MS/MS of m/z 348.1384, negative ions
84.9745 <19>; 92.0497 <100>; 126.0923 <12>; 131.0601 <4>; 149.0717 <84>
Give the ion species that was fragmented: [M-H]-. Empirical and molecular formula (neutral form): C17H23N3O3S. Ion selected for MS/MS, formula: C17H22N3O3S-. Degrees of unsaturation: 8. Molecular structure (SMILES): CCC(C)C(=O)N1CSCC1C(=O)Nc1ccc(C(=O)NC)cc1. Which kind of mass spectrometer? Bruker timsTOF Pro 2. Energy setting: 60 eV. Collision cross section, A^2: 198.3.
